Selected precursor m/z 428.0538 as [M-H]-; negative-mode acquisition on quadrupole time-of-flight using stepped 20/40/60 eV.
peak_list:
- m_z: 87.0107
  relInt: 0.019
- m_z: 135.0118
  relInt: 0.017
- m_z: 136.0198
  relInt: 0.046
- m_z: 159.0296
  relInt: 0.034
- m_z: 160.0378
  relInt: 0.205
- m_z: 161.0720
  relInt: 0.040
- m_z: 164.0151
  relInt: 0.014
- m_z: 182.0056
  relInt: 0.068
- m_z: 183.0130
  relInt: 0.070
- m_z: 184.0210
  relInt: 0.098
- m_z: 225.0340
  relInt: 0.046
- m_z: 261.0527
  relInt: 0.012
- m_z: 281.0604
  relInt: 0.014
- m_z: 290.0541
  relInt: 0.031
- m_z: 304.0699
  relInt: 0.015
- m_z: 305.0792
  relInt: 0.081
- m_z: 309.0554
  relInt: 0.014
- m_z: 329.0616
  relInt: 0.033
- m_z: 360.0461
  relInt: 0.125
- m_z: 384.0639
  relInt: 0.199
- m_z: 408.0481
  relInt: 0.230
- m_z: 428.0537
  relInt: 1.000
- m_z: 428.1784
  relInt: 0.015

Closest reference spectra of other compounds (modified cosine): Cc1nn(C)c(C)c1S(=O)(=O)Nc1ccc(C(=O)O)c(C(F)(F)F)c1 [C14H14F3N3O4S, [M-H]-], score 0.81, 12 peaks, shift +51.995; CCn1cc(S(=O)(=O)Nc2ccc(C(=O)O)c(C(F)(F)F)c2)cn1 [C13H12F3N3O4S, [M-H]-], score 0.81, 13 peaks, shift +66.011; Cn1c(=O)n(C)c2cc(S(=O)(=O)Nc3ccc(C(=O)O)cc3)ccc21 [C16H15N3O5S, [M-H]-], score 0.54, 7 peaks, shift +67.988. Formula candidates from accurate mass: C13H20ClN3O9S (+0.5 ppm), C25H10F3NO3 (-0.5 ppm), C17H14F3N3O5S (+1.0 ppm), C12H21ClN5O6PS (-6.5 ppm), C16H13F6NO6 (-8.5 ppm); 283 CHNOPSFCl formulas within 10 ppm. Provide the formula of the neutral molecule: C17H14F3N3O5S. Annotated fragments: 408.0481 C17H12F2N3O5S-; 384.0639 C16H13F3N3O3S-; 360.0461 C16H11FN3O4S-; 225.0340 C9H9N2O3S-; 184.0210 C8H4F2NO2-; 182.0056 C8H2F2NO2-; 161.0720 C9H9N2O-; 160.0378 C7H5F3N-. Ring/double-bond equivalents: 11. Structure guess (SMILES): Cn1c(=O)n(C)c2cc(S(=O)(=O)Nc3ccc(C(=O)O)c(C(F)(F)F)c3)ccc21.
